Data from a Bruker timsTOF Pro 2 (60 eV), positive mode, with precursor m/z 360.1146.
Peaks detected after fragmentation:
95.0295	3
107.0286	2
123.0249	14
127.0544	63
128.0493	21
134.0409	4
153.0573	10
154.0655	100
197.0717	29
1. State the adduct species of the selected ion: [M+H]+
2. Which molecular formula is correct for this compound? C21H14FN3O2
3. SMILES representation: O=C(Nc1ccc(-c2ccccc2)cn1)c1cc(-c2ccccc2F)on1
